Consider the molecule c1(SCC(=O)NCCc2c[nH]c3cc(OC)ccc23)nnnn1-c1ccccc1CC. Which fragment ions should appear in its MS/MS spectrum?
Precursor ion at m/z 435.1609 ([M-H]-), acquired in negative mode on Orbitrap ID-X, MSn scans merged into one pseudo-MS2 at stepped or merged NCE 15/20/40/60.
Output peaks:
s above 30% of base peak: [145.076 / 130.053]
m 5-30%: [261.069 / 219.058 / 205.054 / 144.045 / 42.009 / 41.998]
w below 5%: [231.112 / 227.081 / 216.089 / 203.040 / 188.016 / 90.001]
